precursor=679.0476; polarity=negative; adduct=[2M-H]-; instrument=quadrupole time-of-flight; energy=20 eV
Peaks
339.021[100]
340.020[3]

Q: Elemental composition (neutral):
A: C14H13ClN2O4S
Q: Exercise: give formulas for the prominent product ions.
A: 339.021 C14H12ClN2O4S-
